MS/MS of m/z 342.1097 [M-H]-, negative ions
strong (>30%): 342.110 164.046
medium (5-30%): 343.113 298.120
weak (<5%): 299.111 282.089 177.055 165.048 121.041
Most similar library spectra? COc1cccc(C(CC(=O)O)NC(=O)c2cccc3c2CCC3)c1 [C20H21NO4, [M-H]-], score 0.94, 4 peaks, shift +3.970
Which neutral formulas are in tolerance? C17H17N3O5 (+0.5 ppm), C8H19F2N9S2 (-0.9 ppm), C14H24ClF2NO2S (-4.2 ppm), C15H16F3N3O3 (+7.6 ppm), C12H23FNO7P (-7.7 ppm); 71 CHNOPSFCl formulas within 10 ppm
What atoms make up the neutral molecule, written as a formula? C17H17N3O5
Q: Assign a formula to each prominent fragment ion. 298.120 C16H16N3O3-, 282.089 C15H12N3O3-, 164.046 C7H6N3O2-, 121.041 C6H5N2O-
Degrees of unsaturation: 11
Functional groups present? carboxylic acid, amide, methoxy, benzene ring, pyridine
Inferred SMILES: COc1ccc(C(CC(=O)O)NC(=O)c2ccc(C(N)=O)cn2)cc1
Which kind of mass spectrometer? Bruker timsTOF Pro 2
Energy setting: 20/40/60 eV combined
CCS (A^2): 193.2
